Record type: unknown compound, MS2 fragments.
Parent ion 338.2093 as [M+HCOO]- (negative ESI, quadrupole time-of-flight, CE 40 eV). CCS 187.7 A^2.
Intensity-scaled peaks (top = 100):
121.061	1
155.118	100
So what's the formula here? C16H27N3O2
Report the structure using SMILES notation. O=C(NCCNC(=O)C1CCCC1)NC(C1CC1)C1CC1
